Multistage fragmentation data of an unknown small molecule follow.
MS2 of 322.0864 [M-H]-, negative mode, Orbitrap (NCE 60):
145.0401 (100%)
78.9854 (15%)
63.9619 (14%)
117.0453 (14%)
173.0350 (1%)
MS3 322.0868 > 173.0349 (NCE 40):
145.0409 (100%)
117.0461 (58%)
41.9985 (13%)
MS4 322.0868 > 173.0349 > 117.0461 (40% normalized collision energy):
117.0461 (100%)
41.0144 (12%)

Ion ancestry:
C14H16N3O4S- -(C5H11NO2S)-> C9H5N2O2- -(C2O2)-> C7H5N2-
formula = C14H17N3O4S
smiles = CS(=O)(=O)C1CCN(C(=O)Cn2c(=O)[nH]c3ccccc32)C1
